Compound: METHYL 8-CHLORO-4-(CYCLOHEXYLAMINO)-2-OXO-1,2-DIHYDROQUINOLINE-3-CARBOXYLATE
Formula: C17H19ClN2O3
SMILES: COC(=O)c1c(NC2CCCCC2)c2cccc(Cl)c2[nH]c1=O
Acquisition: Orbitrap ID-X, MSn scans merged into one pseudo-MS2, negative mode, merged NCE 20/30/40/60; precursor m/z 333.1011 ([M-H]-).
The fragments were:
mz,intensity,formula
41.9982,3,CNO-
192.0213,3,C10H7ClNO-
193.0163,4,C9H6ClN2O-
209.0710,4,C13H9N2O-
230.0243,3,
245.0474,9,C13H10ClN2O-
271.0633,2,C15H12ClN2O-
273.0787,100,C15H14ClN2O-
301.0734,57,C16H14ClN2O2-
333.0994,5,C17H18ClN2O3-
